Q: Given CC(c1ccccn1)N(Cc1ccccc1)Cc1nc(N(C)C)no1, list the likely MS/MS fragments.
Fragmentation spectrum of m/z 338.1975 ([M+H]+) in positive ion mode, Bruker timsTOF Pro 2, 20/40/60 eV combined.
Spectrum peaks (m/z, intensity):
m/z 78.035 <9> / 91.055 <61> / 106.066 <88> / 120.082 <5> / 225.140 <100> / 338.198 <14>
CCS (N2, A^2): 178.7
